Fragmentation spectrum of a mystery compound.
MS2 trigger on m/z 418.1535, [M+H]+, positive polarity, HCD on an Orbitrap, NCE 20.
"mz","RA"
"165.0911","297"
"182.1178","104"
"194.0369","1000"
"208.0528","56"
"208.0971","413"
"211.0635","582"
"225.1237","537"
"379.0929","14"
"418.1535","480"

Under [M+H]+, neutral M equals 418.1535 - 1.0073 = 417.1462 Da.
formula_candidates=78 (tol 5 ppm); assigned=C21H24ClN3O4; error=+1.7 ppm; rdbe=11
Product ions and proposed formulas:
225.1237 C11H17N2O3+, loss of C10H8ClNO
211.0635 C10H12ClN2O+, loss of C11H13NO3
208.0971 C11H14NO3+, loss of C10H11ClN2O
194.0369 C10H9ClNO+, loss of C11H16N2O3
182.1178 C10H16NO2+, loss of C11H9ClN2O2
165.0911 C10H13O2+, loss of C11H12ClN3O2
It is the C21H24ClN3O4 compound drawn as c1cc(N2CC(NC(=O)NCCc3ccc(OC)c(OC)c3)CC2=O)ccc1Cl.
